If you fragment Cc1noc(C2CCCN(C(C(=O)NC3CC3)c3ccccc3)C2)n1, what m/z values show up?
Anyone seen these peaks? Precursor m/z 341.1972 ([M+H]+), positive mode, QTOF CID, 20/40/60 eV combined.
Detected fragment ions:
91.0546 24 C7H7+
94.0656 7
103.0547 24 C8H7+
127.0548 5 C10H7+
128.0624 14 C10H8+
129.0703 27 C10H9+
145.0767 10 C9H9N2+
146.0965 42 C10H12N+
172.1127 5 C12H14N+
200.1072 7 C13H14NO+
256.1448 100 C15H18N3O+
341.1978 90 C19H25N4O2+
CCS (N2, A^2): 181.9
